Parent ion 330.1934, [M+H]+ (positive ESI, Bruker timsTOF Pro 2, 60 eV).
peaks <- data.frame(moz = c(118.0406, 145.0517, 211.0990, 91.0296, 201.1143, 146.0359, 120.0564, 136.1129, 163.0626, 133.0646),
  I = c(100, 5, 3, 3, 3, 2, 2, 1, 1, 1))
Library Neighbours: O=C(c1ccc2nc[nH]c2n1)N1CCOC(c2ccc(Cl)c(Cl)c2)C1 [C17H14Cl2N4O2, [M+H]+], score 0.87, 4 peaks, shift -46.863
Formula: C17H23N5O2
Fragments: 118.0406 C6H4N3+; 91.0296 C5H3N2+
Name: 5-[(2S,3S)-3-(5-ethyl-1,3,4-oxadiazol-2-yl)-2-methylpiperidine-1-carbonyl]-2,4-dimethylpyrimidine
Smiles: CCc1nnc(C2CCCN(C(=O)c3cnc(C)nc3C)C2C)o1
